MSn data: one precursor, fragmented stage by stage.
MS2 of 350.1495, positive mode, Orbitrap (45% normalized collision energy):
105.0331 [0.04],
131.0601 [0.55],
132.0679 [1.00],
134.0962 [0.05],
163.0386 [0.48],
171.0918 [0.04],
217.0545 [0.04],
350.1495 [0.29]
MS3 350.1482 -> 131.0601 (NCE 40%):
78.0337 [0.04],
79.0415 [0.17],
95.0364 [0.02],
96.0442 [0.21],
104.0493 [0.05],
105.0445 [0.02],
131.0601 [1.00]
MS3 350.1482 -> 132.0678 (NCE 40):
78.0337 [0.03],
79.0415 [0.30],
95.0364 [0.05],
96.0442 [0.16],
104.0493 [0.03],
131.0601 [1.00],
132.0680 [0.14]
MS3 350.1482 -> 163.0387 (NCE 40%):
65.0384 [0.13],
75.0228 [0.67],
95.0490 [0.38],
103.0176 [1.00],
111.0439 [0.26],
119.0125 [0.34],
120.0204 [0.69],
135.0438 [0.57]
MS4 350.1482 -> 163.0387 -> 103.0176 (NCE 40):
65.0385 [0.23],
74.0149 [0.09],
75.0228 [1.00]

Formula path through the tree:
C20H20N3O3+ -(C12H13NO3)-> C8H7N2+
C20H20N3O3+ -(C12H12NO3)-> C8H8N2+
C20H20N3O3+ -(C11H13N3)-> C9H7O3+ -(C2H4O2)-> C7H3O+
adduct: [M+H]+
formula: C20H19N3O3
smiles: COC(=O)c1ccc(C(=O)N(Cc2cnc3ccccn23)C2CC2)cc1
